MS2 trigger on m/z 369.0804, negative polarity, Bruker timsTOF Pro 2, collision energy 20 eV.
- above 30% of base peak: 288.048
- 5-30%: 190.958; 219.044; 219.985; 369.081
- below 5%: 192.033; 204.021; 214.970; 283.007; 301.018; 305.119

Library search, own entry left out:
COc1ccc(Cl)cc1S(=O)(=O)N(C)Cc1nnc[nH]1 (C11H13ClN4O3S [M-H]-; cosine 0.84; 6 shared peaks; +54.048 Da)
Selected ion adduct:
[M-H]-
Molecule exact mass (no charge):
370.0866
Q: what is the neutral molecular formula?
C15H19ClN4O3S
Major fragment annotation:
288.048 C12H15ClNO3S-; 219.985 C7H7ClNO3S-; 190.958 C6H4ClO3S-
Putative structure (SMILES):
CN(Cc1nnc[nH]1)S(=O)(=O)c1cc(Cl)ccc1OCCC1CC1
